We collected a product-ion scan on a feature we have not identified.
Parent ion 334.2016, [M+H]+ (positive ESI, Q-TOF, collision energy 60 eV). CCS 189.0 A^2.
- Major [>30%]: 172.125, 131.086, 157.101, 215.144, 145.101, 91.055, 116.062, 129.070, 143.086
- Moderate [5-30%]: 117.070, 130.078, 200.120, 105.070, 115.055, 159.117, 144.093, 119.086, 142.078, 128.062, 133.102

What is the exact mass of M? 333.1940
Ion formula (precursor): C19H28NO4+
For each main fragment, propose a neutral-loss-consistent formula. 215.144 C15H19O+, 172.125 C13H16+, 157.101 C12H13+, 145.101 C11H13+, 143.086 C11H11+, 131.086 C10H11+, 129.070 C10H9+, 116.062 C9H8+
What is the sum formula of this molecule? C19H27NO4
Structural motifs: carboxylic acid, amide, alcohol, benzene ring
Structure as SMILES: CC(O)(CNC(=O)c1ccc2c(c1)C(C)(C)CCC2(C)C)C(=O)O
